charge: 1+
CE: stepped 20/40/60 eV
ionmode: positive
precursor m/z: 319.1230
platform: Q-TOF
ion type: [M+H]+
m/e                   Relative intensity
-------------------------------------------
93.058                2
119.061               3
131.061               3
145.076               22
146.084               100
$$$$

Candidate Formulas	C15H24ClO3P (+1.8 ppm), C15H18N4O2S (+2.1 ppm), C13H25Cl2FO3 (-2.4 ppm), C14H22O6S (+6.3 ppm), C8H18F3N6O2P (-7.5 ppm); 59 CHNOPSFCl formulas within 10 ppm
Formula	C15H18N4O2S
Precursor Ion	C15H19N4O2S+
Name	3-[({8-methylimidazo[1,2-a]pyridin-2-yl}methanesulfinyl)methyl]-5-(propan-2-yl)-1,2,4-oxadiazole
Smiles	Cc1cccn2cc(CS(=O)Cc3noc(C(C)C)n3)nc12
